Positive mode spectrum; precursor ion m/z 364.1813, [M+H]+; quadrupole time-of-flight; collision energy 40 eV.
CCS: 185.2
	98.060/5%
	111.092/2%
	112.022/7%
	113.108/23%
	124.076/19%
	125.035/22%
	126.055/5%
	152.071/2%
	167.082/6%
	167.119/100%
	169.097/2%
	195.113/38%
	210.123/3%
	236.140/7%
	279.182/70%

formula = C17H25N5O2S
precursor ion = C17H26N5O2S+
fragments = 279.182 C14H23N4O2+; 195.113 C10H15N2O2+; 167.119 C9H15N2O+; 125.035 C5H5N2O2+; 113.108 C6H13N2+
smiles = CC(C)c1noc(CCC(=O)N2CCN(C(C)c3nccs3)CC2)n1
